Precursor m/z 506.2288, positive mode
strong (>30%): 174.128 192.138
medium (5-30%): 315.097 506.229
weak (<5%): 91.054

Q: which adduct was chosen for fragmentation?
[M+H]+
Formula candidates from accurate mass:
C28H31N3O6 (+0.5 ppm), C24H35F4N3S2 (+1.3 ppm), C26H33F6NS (-4.5 ppm), C25H36Cl2F3N3 (-4.6 ppm); 127 CHNOPSFCl formulas within 5 ppm
Provide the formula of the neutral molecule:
C28H31N3O6
Which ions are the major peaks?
315.097 C16H15N2O5+; 192.138 C12H18NO+; 174.128 C12H16N+
What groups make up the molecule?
ester, methoxy, tertiary amine, nitro, benzene ring, piperidine
Q: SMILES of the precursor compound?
COC(=O)C1=C(C)NC(C)=C(C(=O)OC2CCCN(Cc3ccccc3)C2)C1c1cccc([N+](=O)[O-])c1
Title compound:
Benidipine
Instrument:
Orbitrap ID-X
Energy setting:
NCE 20%
